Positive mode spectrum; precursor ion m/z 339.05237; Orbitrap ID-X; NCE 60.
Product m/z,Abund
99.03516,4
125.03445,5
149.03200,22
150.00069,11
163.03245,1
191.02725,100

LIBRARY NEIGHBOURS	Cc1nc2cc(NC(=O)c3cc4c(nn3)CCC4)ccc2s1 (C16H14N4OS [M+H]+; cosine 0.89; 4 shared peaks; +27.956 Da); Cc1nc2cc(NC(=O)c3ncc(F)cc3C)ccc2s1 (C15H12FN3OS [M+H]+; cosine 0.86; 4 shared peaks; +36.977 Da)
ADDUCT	[M+H]+
CANDIDATE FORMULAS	C14H9F3N4OS (+0.5 ppm), C13H20Cl2N2S2 (+1.8 ppm), C18H11ClN2O3 (-2.1 ppm); 60 CHNOPSFCl formulas within 5 ppm
FORMULA	C14H9F3N4OS
SMILES	Cc1nc2cc(NC(=O)c3nccc(C(F)(F)F)n3)ccc2s1
NAME	N-(2-methyl-1,3-benzothiazol-5-yl)-4-(trifluoromethyl)pyrimidine-2-carboxamide
